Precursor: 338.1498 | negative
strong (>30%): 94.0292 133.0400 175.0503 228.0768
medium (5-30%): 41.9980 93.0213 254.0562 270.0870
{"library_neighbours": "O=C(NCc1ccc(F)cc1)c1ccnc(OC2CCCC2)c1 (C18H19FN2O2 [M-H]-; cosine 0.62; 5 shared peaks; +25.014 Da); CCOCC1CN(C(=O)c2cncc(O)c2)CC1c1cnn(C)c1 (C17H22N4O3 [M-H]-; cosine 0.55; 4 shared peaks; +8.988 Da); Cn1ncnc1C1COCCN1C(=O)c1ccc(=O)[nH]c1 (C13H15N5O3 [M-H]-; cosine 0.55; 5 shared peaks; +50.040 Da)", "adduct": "[M-H]-", "formula": "C19H21N3O3", "smiles": "CC(=O)Nc1cccc(NC(=O)c2ccnc(OC3CCCC3)c2)c1", "instrument": "Orbitrap ID-X", "collision_energy": "60% (normalized)"}
